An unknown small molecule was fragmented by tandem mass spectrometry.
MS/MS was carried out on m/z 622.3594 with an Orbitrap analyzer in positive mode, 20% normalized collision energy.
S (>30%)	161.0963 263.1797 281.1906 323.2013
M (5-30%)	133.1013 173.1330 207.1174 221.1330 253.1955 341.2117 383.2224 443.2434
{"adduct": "[M+NH4]+", "formula": "C33H48O10", "groups": "ester", "smiles": "C=C1C(OC(C)=O)CCC2(C)C(OC(C)=O)C(OC(C)=O)C3=C(C)CC(OC(=O)C(C)CC)C(C(OC(C)=O)C12)C3(C)C"}
